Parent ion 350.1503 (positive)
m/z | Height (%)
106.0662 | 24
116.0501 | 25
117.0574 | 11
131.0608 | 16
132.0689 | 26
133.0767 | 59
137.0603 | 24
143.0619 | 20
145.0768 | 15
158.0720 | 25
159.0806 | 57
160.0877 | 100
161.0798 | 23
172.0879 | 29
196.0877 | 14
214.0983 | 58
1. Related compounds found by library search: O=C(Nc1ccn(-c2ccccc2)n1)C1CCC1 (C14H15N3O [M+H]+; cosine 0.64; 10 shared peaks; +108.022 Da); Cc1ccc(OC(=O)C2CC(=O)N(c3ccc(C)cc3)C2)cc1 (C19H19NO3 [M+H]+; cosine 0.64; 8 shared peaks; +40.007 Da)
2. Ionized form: [M+H]+
3. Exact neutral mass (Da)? 349.1426
4. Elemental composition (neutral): C20H19N3O3
5. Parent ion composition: C20H20N3O3+
6. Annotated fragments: 214.0983 C12H12N3O+, 160.0877 C9H10N3+, 159.0806 C11H11O+
7. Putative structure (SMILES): c1cc(-c2c[nH]cn2)ccc1NC(=O)C1COc2cc(OC)ccc2C1
8. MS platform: Bruker timsTOF Pro 2
9. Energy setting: 60 eV
10. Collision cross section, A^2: 198.4
